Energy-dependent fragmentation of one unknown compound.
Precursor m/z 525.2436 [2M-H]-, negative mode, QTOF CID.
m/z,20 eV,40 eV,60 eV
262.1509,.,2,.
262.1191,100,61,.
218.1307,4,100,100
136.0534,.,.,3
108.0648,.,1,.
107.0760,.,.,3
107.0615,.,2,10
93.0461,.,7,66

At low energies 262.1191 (C13H16N3O3-) dominates the spectrum; 218.1307 (C12H16N3O-) does so at high energies.
1. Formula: C13H17N3O3
2. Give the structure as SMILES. Cc1nccnc1C(=O)N1CCCCC1CC(=O)O
